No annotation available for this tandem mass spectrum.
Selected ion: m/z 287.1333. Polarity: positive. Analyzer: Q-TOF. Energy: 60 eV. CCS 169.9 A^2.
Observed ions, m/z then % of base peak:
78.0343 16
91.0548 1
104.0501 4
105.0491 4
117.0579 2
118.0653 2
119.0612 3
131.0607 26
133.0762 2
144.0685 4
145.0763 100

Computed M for [M+H]+: 287.1333 - 1.0073 = 286.1260
Neutral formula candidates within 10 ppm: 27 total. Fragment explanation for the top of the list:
C12H19FN4OS -1.2 ppm, 96%
C15H18N4S +2.8 ppm, 96%
C12H16F2N4O2 +6.6 ppm, 96%
C17H16F2N2 -7.4 ppm, 96%
C17H19ClN2 +8.2 ppm, 96%
Explained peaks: C15H18N4S ties C17H16F2N2. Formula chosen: C15H18N4S (+2.8 ppm, RDBE 9).
Consistent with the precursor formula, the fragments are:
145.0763 C9H9N2+, loss of C6H10N2S
144.0685 C9H8N2+, loss of C6H11N2S
131.0607 C8H7N2+, loss of C7H12N2S
Fragment-to-structure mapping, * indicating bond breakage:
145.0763 *Cc1c(C)nc2ccccn12
144.0685 *Cc1c(C)nc2ccccn12
131.0607 *c1c(C)nc2ccccn12
Confirmed: Cc1nc2ccccn2c1CNc1ncc(CCC)s1 (C15H18N4S).
